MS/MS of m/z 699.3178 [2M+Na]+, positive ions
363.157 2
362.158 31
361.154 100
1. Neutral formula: C20H22N2O3
2. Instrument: Bruker timsTOF Pro 2
3. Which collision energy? 20 eV
4. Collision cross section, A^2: 251.8
